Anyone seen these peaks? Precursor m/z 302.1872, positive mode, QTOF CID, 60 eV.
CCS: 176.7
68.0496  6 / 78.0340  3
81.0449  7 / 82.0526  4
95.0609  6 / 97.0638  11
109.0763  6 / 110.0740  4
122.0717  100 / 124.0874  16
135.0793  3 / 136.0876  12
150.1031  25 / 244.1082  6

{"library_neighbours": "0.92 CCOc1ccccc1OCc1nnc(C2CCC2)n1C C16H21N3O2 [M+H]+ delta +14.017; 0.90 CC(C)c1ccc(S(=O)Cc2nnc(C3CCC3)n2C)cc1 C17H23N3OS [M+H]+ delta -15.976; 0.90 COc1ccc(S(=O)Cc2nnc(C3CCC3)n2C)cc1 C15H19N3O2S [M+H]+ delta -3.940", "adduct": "[M+H]+", "candidate_formulas": "C14H24FN3O3 (-0.8 ppm), C8H25FN7O2P (+2.6 ppm), C17H23N3O2 (+3.0 ppm), C12H23F4N3O (+7.3 ppm), C14H27N3O2S (-8.2 ppm); 16 CHNOPSFCl formulas within 10 ppm", "formula": "C17H23N3O2", "smiles": "CCc1ccc(OCc2nnc(C3CCC3)n2C)c(OC)c1"}
